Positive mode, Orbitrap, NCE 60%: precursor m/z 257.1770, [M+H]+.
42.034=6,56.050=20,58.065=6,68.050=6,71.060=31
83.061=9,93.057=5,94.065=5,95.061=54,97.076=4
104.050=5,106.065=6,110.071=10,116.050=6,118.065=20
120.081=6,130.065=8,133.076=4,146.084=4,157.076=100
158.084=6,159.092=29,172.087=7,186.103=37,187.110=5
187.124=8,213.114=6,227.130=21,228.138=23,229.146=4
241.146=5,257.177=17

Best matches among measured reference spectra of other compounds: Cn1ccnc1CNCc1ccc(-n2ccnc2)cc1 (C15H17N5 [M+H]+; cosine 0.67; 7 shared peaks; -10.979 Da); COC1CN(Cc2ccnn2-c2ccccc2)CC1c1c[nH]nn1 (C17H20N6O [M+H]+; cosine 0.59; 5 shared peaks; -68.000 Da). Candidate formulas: C12H21FN4O (-0.8 ppm), C14H25ClN2 (-3.5 ppm), C15H20N4 (+3.6 ppm). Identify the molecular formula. C15H20N4. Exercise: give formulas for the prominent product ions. 228.138 C13H16N4+, 227.130 C13H15N4+, 213.114 C12H13N4+, 120.081 C8H10N+, 118.065 C8H8N+, 106.065 C7H8N+, 104.050 C7H6N+, 42.034 C2H4N+. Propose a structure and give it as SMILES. c1cccc(N(CC)c2cc(=NC)n(C)c(C)n2)c1.
